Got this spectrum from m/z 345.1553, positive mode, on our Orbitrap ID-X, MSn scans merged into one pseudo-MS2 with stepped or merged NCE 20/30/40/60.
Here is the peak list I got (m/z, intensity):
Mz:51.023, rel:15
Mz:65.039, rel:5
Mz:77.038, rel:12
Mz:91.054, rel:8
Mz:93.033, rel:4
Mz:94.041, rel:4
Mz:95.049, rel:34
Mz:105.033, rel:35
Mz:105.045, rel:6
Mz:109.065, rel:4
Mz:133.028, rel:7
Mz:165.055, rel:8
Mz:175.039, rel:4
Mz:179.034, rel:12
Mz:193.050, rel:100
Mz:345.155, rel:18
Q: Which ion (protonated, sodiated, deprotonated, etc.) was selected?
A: [M+H]+
Q: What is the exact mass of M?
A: 344.1485
Q: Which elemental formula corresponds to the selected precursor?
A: C17H21N4O4+
Q: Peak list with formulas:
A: 193.050 C10H9O4+; 179.034 C9H7O4+; 105.033 C7H5O+; 77.038 C6H5+; 51.023 C4H3+
Q: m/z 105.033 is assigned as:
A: C7H5O+
Q: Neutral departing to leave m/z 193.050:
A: C7H12N4
Q: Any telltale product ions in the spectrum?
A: 105.033 = benzoyl, 77.038 = phenyl
Q: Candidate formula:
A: C17H20N4O4
Q: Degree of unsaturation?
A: 10
Q: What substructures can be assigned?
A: carboxylic acid, amide, methoxy, benzene ring, pyrrolidine
Q: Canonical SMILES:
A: COc1cc(C)c(C(=O)N2CCCC2c2nncn2C)cc1C(=O)O
